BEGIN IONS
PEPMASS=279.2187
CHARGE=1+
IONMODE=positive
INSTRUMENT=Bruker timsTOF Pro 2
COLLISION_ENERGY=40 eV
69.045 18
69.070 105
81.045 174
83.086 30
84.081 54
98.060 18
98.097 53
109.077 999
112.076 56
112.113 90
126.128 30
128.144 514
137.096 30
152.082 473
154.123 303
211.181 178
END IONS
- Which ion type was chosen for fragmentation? [M+H]+
- Give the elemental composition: C15H26N4O
- Proposed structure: n1cccn1CCCNC(=O)N1CCCC(C)(C)CC1
